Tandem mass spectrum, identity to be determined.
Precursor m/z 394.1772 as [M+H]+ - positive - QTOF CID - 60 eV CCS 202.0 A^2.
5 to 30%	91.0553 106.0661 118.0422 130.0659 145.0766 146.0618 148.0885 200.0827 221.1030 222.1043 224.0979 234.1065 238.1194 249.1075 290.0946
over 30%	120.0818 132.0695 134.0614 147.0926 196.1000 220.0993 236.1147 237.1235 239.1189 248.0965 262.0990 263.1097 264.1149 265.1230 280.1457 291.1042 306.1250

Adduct [M+H]+ -> M = 394.1772 - 1.0073 = 393.1699 Da
Mass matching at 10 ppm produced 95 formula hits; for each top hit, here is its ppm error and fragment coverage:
C15H23N9O2S +1.0 ppm, 91%
C13H25FN7O4P +2.4 ppm, 92%
C22H23N3O4 +2.7 ppm, 97%
C12H21F2N9O4 +3.7 ppm, 97%
Tie-break: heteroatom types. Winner C22H23N3O4 (+2.7 ppm, RDBE 13); runner-up C12H21F2N9O4 needs more element kinds.
Breaking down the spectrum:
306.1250 C18H16N3O2+, loss of C4H8O2
280.1457 C17H18N3O+, loss of C5H6O3
264.1149 C16H14N3O+, loss of C6H10O3
262.0990 C16H12N3O+, loss of C6H12O3
147.0926 C9H11N2+, loss of C13H13NO4
Pieces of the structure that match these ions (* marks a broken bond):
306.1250 *C(=O)Nc1cc(-c2cccc(OC)c2)nn1-c1ccc(C)cc1
280.1457 *Nc1cc(-c2cccc(OC)c2)nn1-c1ccc(C)cc1
The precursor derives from N-[3-(3-methoxyphenyl)-1-(4-methylphenyl)-1H-pyrazol-5-yl]-1,4-dioxane-2-carboxamide (C22H23N3O4), SMILES c1(C)ccc(-n2nc(-c3cccc(OC)c3)cc2NC(=O)C2COCCO2)cc1.
